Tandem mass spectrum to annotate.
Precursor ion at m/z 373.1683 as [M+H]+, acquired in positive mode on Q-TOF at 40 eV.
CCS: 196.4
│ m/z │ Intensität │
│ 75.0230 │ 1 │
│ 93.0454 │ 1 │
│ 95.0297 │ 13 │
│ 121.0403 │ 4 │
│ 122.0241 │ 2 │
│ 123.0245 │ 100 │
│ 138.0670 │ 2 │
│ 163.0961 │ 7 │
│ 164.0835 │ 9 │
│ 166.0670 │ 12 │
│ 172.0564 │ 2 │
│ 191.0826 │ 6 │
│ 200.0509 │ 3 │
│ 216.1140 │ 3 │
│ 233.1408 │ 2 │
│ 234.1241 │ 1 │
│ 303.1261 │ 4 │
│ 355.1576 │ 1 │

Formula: C19H21FN4O3
Smiles: O=C(NCCNC(=O)c1ccnc(NC(=O)C(C)C)c1)c1ccc(F)cc1
